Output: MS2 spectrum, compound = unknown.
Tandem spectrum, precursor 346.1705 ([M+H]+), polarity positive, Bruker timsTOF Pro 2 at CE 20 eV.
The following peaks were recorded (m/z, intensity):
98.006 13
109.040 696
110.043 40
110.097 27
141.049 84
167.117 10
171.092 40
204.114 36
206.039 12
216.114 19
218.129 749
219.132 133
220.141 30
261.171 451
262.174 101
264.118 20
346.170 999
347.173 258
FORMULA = C17H23N5OS
SMILES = CN(Cc1nccs1)C1CC12CCN(C(=O)c1cnn(C)c1)CC2
